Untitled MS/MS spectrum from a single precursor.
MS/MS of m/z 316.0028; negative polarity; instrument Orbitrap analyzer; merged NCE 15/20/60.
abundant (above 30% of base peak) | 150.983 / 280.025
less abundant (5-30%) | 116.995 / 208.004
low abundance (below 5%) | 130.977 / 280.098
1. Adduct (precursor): [M+Cl]-
2. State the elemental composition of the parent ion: C10H10ClF3NO3S-
3. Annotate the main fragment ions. 280.025 C10H9F3NO3S-; 150.983 C5H2F3S-
4. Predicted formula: C10H10F3NO3S
5. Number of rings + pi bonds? 5
6. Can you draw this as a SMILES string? CN(CCC(=O)O)C(=O)c1ccsc1C(F)(F)F
